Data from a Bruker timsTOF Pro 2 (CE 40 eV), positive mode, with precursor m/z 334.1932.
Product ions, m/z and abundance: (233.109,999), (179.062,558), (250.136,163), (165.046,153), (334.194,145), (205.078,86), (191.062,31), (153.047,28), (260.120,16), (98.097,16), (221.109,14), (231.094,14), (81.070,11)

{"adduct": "[M+H]+", "neutral_mass": "333.1853", "precursor_ion": "C18H25FN3O2+", "fragments": "250.136 C13H17FN3O+; 233.109 C13H14FN2O+; 205.078 C11H10FN2O+; 179.062 C9H8FN2O+; 165.046 C8H6FN2O+", "formula": "C18H24FN3O2", "rdbe": "8", "groups": "amide, aniline nitrogen, benzene ring, piperidine, aryl fluoride", "smiles": "CC(C)(C)C(=O)NCC1CCCN(c2nc3ccc(F)cc3o2)C1"}
